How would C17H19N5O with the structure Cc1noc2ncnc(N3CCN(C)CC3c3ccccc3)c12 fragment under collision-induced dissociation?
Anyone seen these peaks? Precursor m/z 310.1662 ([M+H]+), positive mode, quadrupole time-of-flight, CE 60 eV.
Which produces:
Masse 79.0303 Int. 11.1
Masse 81.0459 Int. 49.8
Masse 83.0615 Int. 100.0 <C4H7N2+>
Masse 95.0612 Int. 12.9 <C5H7N2+>
Masse 96.0562 Int. 9.7
Masse 107.0250 Int. 28.0
Masse 107.0613 Int. 23.6
Masse 119.0736 Int. 13.9 <C8H9N+>
Masse 122.0726 Int. 52.1
Masse 144.0816 Int. 10.1 <C10H10N+>
Masse 150.0671 Int. 23.0
Masse 177.0775 Int. 10.3 <C8H9N4O+>
